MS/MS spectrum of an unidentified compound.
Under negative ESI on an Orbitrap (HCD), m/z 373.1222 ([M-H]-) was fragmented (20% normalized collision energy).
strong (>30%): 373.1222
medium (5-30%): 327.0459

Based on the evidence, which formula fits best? C19H22N2O4S. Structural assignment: COc1cc(C)c(C)cc1S(=O)(=O)Nc1ccc(N2CCCC2=O)cc1.
